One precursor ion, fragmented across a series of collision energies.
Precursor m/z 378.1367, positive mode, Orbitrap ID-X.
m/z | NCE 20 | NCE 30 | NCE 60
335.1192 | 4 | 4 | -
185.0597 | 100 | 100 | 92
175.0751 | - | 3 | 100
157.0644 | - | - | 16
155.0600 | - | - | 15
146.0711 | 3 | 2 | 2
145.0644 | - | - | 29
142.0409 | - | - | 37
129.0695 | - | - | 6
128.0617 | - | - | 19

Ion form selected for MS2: [M+H]+
Which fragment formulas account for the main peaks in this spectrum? 185.0597 C12H9O2+, 157.0644 C11H9O+, 145.0644 C10H9O+
Determine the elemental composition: C20H16FN5O2
Report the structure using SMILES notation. c1cc(OC)c2ccccc2c1C(=O)Nc1ccc(F)c(-n2nnnc2C)c1
